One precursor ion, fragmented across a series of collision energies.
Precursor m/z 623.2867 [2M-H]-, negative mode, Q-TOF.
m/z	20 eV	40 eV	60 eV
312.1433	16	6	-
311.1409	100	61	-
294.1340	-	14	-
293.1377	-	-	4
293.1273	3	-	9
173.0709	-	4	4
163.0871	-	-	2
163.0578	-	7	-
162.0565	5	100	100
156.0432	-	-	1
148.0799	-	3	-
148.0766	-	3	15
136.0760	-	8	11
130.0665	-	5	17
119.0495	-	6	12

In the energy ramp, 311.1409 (C18H19N2O3-) starts as the base peak and 162.0565 (C9H8NO2-) ends as it.
formula: C18H20N2O3
smiles: O=C(NCCc1cccc(O)c1)NC1c2ccccc2CC1O
name: 3-[(1S,2R)-2-hydroxy-2,3-dihydro-1H-inden-1-yl]-1-[2-(3-hydroxyphenyl)ethyl]urea
